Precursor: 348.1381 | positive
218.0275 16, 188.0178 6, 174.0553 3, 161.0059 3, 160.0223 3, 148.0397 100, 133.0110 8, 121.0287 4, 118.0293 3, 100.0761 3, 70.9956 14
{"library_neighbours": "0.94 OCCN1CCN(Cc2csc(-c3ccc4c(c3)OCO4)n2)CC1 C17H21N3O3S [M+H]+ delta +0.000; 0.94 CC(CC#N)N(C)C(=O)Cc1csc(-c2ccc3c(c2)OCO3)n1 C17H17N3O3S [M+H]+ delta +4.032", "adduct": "[M+H]+", "candidate_formulas": "C17H21N3O3S (+1.3 ppm), C14H19F2N3O5 (+4.5 ppm), C11H23F2N3O5S (-5.3 ppm), C15H20F3N3OS (+8.4 ppm); 71 CHNOPSFCl formulas within 10 ppm", "formula": "C17H21N3O3S", "fragments": "218.0275 C11H8NO2S+, 188.0178 C10H6NOS+, 121.0287 C7H5O2+", "rdbe": "9", "groups": "secondary amine; tertiary amine; benzene ring; morpholine; thiazole", "smiles": "CN1CCOC(CNCc2csc(-c3ccc4c(c3)OCO4)n2)C1", "instrument": "Bruker timsTOF Pro 2", "collision_energy": "60 eV", "ccs": "259.1"}
